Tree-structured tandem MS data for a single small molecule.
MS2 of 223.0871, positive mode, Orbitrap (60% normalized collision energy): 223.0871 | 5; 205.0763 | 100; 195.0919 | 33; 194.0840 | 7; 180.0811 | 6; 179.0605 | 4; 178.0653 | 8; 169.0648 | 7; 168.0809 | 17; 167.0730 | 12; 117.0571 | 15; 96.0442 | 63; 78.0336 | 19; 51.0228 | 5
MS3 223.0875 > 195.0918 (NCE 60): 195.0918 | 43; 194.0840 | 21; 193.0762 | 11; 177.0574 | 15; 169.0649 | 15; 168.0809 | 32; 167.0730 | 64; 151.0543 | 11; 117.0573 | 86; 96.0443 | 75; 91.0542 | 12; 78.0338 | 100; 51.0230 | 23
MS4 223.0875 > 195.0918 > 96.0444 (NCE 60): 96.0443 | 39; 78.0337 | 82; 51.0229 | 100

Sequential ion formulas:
C14H11N2O+ -(CO)-> C13H11N2+
Precursor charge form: [M+H]+
Give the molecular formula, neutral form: C14H10N2O
What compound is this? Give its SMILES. n1ccccc1C=C1C(=O)Nc2ccccc21
